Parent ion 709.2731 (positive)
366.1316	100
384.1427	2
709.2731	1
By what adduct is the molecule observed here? [2M+Na]+
What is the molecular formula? C19H21NO5
Annotate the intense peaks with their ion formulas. 366.1316 C19H21NNaO5+
Instrument: Bruker timsTOF Pro 2
Energy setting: 20 eV
Collision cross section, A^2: 270.8
